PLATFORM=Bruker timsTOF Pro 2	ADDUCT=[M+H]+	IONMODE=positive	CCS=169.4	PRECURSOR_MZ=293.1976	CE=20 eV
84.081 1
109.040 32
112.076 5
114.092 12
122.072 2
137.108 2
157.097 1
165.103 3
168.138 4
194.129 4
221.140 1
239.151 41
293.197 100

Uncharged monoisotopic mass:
292.1899
Candidate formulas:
C15H24N4O2 (+1.4 ppm), C13H29N2O3P (-4.3 ppm), C14H29ClN2O2 (-4.9 ppm); 10 CHNOPSFCl formulas within 10 ppm
Determine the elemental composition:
C15H24N4O2
Which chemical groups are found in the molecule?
amide, tertiary amine, morpholine, pyrazole
Proposed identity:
N-(cyclopropylmethyl)-1-methyl-N-[(4-methylmorpholin-2-yl)methyl]-1H-pyrazole-4-carboxamide
Which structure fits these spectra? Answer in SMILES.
CN1CCOC(CN(CC2CC2)C(=O)c2cnn(C)c2)C1
